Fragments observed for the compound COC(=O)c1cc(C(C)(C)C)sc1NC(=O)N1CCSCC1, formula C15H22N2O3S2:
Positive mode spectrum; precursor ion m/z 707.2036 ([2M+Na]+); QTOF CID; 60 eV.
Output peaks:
• 365.0964,100% [C15H22N2NaO3S2+]
• 262.0516,29% [C11H13NNaO3S+]
• 240.0699,3% [C11H14NO3S+]
CCS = 267.9
